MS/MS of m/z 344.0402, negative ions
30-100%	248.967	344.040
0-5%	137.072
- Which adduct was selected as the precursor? [M-H]-
- Calc. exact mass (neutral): 345.0477
- Formula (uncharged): C16H16BrN3O
- Compound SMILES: N#CC1(C(=O)NCc2cc3cc(Br)ccc3[nH]2)CCCC1
- Name: N-[(5-bromo-1H-indol-2-yl)methyl]-1-cyanocyclopentane-1-carboxamide
- Instrument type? Bruker timsTOF Pro 2
- Energy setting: 20 eV
- CCS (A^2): 176.4
